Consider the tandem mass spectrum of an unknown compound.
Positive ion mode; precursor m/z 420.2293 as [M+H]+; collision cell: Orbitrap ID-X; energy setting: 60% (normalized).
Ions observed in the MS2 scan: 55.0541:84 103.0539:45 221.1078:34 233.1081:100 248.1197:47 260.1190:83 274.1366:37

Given [M+H]+, one obtains M = 420.2293 - 1.0073 = 419.2220 Da.
5 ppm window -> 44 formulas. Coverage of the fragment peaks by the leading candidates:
C25H29N3O3 +2.7 ppm, 100%
C23H26FN7 -3.2 ppm, 91%
C15H27F2N9O3 +3.7 ppm, 81%
Highest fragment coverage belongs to C25H29N3O3, which deviates by +2.7 ppm and has RDBE 13.
Taking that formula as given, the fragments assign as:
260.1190 C17H14N3+, loss of C8H16O3
248.1197 C16H14N3+, loss of C9H16O3
233.1081 C16H13N2+, loss of C9H17NO3
221.1078 C15H13N2+, loss of C10H17NO3
55.0541 C4H7+, loss of C21H23N3O3
Fragment-to-structure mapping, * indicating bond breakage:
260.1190 *CN(*)c1cnc(-c2ccccc2)c(-c2ccccc2)n1
248.1197 *N(*)c1cnc(-c2ccccc2)c(-c2ccccc2)n1
233.1081 *c1cnc(-c2ccccc2)c(-c2ccccc2)n1
55.0541 *CCCC*
Which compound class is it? Amines
Answer: C25H29N3O3, CC(C)N(CCCCOCC(=O)O)c1cnc(-c2ccccc2)c(-c2ccccc2)n1
